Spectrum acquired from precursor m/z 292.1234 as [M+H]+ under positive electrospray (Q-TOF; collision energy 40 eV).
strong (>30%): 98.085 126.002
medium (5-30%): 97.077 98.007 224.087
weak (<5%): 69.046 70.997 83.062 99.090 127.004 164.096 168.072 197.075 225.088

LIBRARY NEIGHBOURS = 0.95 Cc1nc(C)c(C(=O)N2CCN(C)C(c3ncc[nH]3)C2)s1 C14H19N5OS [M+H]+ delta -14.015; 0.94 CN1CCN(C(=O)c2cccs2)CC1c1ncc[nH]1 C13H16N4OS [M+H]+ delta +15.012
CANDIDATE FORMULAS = C14H23Cl2NO (+1.6 ppm), C13H17N5OS (+2.6 ppm), C11H22N3O2PS (-3.1 ppm), C15H15F2N3O (-7.5 ppm), C15H18ClN3O (+7.8 ppm); 26 CHNOPSFCl formulas within 10 ppm
FORMULA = C13H17N5OS
GROUPS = amide, tertiary amine, piperazine, imidazole, thiazole
SMILES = [nH]1ccnc1C1CN(C(=O)c2scnc2C)CCN1C
